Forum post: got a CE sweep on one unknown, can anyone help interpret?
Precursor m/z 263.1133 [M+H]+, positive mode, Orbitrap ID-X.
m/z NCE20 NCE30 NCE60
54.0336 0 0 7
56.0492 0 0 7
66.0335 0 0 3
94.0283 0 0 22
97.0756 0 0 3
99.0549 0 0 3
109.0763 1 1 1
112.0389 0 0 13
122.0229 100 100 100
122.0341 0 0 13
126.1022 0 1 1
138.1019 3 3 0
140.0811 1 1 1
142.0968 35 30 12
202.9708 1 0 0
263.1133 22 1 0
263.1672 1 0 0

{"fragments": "142.0968 C6H12N3O+, 122.0341 C5H4N3O+, 122.0229 C6H4NO2+, 94.0283 C5H4NO+", "formula": "C12H14N4O3", "smiles": "O=C(c1ccc(=O)[nH]c1)N1CCN2C(=O)NCC2C1"}
